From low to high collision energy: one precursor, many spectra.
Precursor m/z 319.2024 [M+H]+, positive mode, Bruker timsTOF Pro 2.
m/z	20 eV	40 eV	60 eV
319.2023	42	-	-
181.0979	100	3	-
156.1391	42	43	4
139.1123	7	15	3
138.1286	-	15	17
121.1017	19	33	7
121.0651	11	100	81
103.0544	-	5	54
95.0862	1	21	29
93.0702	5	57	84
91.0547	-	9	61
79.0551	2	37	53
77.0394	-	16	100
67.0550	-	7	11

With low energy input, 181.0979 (C9H13N2O2+) is the prominent product ion; with high energy input, 77.0394 (C6H5+) is.
1. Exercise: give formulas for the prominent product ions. 181.0979 C9H13N2O2+, 156.1391 C9H18NO+, 139.1123 C9H15O+, 138.1286 C9H16N+, 121.1017 C9H13+, 121.0651 C8H9O+, 103.0544 C8H7+, 95.0862 C7H11+
2. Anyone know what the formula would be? C18H26N2O3
3. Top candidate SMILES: CC(NC(=O)NC1CCOC12CCCCC2)c1cccc(O)c1
